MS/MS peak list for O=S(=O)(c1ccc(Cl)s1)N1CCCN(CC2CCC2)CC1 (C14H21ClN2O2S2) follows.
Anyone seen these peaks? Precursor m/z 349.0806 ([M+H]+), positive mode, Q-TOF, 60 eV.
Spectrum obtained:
# MODERATE (5-30%)
110.097	180.920
# MAJOR (>30%)
68.050	70.065	82.065	98.083	99.092	104.956
Ion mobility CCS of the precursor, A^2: 175.3
